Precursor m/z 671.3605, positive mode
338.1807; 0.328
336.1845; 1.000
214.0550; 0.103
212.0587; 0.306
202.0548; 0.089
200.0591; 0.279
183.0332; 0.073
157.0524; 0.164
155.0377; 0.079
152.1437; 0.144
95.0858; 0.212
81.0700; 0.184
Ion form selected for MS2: [2M+H]+
What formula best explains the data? C18H26ClN3O
2D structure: CC(C)c1ncc(Cl)c(C(=O)N2CCCCC3CCCCC32)n1
Instrument: Bruker timsTOF Pro 2
Collision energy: 60 eV
Collision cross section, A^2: 252.5
